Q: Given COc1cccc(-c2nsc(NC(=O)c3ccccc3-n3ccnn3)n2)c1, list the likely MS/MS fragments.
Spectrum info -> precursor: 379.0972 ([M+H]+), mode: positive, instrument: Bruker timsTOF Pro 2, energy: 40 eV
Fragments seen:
191.028[0.154]
186.067[0.040]
166.033[0.130]
160.063[0.191]
159.056[0.102]
144.048[0.388]
143.061[1.000]
134.060[0.167]
133.052[0.075]
132.045[0.107]
131.061[0.041]
130.042[0.045]
130.030[0.049]
129.045[0.102]
116.050[0.441]
102.034[0.161]
